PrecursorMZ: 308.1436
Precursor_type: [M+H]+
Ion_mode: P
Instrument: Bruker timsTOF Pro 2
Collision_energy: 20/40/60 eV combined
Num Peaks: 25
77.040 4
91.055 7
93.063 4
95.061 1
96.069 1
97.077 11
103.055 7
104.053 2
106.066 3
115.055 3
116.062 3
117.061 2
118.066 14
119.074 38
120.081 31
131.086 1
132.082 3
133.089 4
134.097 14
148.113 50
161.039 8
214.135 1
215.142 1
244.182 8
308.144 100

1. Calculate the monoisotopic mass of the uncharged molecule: 307.1354
2. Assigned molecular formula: C15H21N3O2S
3. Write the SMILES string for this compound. CCc1ccc(CC)cc1NS(=O)(=O)c1c(C)cnn1C
